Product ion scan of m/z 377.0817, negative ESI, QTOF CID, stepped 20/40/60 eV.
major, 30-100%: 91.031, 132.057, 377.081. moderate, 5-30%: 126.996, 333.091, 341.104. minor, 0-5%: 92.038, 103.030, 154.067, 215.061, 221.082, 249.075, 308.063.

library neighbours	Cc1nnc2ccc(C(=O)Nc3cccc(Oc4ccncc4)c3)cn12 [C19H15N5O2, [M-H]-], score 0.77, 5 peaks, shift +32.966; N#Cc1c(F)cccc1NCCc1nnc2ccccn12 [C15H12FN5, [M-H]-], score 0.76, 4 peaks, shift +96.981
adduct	[M-H]-
formula	C20H15ClN4O2
precursor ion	C20H14ClN4O2-
fragments	341.104 C20H13N4O2-, 333.091 C19H14ClN4-, 132.057 C7H6N3-, 126.996 C6H4ClO-
neutral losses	ClH (hydrogen chloride) to 341.104
smiles	Cc1nnc2ccc(C(=O)Nc3ccccc3Oc3ccccc3Cl)cn12
name	N-[2-(2-chlorophenoxy)phenyl]-3-methyl-[1,2,4]triazolo[4,3-a]pyridine-6-carboxamide
